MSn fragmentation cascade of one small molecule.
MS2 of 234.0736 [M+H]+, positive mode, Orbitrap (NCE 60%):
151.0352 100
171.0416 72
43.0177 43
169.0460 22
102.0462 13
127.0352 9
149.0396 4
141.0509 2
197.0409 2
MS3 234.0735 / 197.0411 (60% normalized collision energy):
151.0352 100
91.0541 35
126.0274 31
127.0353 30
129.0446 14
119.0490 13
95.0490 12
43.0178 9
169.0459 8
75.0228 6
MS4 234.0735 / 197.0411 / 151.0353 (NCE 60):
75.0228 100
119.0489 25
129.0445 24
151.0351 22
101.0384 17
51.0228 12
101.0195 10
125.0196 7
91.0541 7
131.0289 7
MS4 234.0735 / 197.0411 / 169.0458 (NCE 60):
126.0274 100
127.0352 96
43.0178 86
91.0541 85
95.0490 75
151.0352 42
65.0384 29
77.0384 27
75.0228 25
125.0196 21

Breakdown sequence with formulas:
C10H11F3NO2+, minus FH4N gives C10H7F2O2+, minus CH2O2 gives C9H5F2+
C10H11F3NO2+, minus FH4N gives C10H7F2O2+, minus CO gives C9H7F2O+
What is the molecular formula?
C10H10F3NO2
Canonical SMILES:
CC(N)(C(=O)O)c1cccc(C(F)(F)F)c1
